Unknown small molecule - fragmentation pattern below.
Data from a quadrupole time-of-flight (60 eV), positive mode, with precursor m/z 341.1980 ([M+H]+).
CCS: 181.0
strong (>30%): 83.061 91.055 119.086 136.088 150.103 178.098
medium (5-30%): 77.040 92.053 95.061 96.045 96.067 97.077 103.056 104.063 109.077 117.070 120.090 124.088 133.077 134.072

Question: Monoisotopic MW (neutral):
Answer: 340.1899
Question: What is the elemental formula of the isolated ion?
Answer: C19H25N4O2+
Question: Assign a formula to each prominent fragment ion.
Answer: 178.098 C9H12N3O+; 150.103 C8H12N3+; 136.088 C7H10N3+; 119.086 C9H11+; 109.077 C6H9N2+; 95.061 C5H7N2+; 91.055 C7H7+; 83.061 C4H7N2+
Question: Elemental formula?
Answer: C19H24N4O2
Question: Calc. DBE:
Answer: 10
Question: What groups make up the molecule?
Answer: amide; lactam; benzene ring; imidazole
Question: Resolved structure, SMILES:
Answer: CCc1ccc(CC(=O)NC2CCC(=O)NC2c2cncn2C)cc1
